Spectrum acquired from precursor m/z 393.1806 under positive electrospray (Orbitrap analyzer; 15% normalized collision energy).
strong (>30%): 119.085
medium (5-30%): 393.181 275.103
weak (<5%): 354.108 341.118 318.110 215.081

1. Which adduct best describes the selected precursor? [M+H]+
2. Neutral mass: 392.1736
3. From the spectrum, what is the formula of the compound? C23H24N2O4
4. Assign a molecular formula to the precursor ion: C23H25N2O4+
5. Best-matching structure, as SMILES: CCOC(=O)c1nn(-c2ccccc2C)c(=O)cc1OCc1cc(C)ccc1C
